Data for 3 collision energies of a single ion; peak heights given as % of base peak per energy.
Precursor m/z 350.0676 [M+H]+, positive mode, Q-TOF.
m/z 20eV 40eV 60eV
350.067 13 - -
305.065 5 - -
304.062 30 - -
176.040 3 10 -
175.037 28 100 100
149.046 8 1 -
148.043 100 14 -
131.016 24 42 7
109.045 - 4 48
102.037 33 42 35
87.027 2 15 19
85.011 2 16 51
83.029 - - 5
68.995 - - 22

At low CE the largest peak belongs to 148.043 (C5H10NO2S+); by high CE, 175.037 (C8H6F3O+) is largest.
1. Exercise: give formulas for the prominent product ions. 304.062 C13H13F3NO2S+; 175.037 C8H6F3O+; 148.043 C5H10NO2S+; 131.016 C5H7O2S+; 102.037 C4H8NS+; 87.027 C4H7S+; 85.011 C4H5S+; 68.995 CF3+
2. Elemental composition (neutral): C14H14F3NO4S
3. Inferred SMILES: O=C(Cc1ccc(OC(F)(F)F)cc1)NC1(C(=O)O)CCSC1
